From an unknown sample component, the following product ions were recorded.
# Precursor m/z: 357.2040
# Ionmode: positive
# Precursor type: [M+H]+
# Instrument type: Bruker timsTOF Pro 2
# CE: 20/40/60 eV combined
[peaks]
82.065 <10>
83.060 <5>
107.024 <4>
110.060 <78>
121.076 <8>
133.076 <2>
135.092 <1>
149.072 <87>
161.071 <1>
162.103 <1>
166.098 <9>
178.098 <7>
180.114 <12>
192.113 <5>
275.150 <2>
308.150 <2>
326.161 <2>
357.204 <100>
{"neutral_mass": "356.1961", "precursor_ion": "C18H25N6O2+", "fragments": "180.114 C9H14N3O+, 149.072 C8H9N2O+, 110.060 C6H8NO+", "formula": "C18H24N6O2", "rdbe": "10", "groups": "amide; lactam; imidazole", "smiles": "C1CCCc2nc(C(=O)NCC3CC(=O)N(C)C3c3nccn3C)cn21"}
